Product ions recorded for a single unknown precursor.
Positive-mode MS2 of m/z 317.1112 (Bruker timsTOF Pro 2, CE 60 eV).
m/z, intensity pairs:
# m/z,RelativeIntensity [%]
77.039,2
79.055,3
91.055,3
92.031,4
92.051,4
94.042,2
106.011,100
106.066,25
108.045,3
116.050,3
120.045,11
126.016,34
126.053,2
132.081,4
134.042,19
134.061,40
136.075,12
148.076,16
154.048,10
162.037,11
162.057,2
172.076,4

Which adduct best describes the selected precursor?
[M+H]+
What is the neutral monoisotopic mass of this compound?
316.1035
Ion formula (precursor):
C14H16F3N2O3+
Assign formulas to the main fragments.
148.076 C9H10NO+, 134.042 C5H6F2NO+, 126.016 C3H3F3NO+, 106.066 C7H8N+, 106.011 C3H2F2NO+
Which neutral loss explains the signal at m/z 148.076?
C5H6F3NO2
Chemical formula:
C14H15F3N2O3
RDBE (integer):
7
Q: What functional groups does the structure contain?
amide, benzene ring, trifluoromethyl
Compound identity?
4-(3,4-dihydro-2H-1,4-benzoxazin-4-yl)-4-oxo-N-(2,2,2-trifluoroethyl)butanamide
Which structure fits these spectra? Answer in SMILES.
O=C(CCC(=O)N1CCOc2ccccc21)NCC(F)(F)F
